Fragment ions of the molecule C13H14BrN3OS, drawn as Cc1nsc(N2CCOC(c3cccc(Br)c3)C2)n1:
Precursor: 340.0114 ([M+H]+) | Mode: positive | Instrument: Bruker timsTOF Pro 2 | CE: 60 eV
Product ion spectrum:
# > 30 %
117.0581, 130.0659 [C9H8N+], 134.0193, 143.0741 [C10H9N+]
# 5–30 %
74.0068, 101.0163 [C3H5N2S+], 104.0633 [C8H8+], 115.0547 [C9H7+], 143.0610, 148.0217, 168.9664 [C7H6Br+], 194.9685 [C8H6BrN+]
